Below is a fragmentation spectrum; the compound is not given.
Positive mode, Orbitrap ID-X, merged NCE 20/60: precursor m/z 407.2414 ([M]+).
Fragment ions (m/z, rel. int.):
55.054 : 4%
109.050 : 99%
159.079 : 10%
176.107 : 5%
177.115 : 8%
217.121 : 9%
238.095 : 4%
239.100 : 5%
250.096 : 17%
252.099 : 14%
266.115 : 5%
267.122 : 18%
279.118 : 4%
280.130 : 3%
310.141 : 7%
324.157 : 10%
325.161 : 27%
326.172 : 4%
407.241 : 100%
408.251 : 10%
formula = C22H29N7O
smiles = C1CCCCC1Nc1nc(Nc2ccc(N3CCOCC3)cc2C)nc2nc[nH]c12
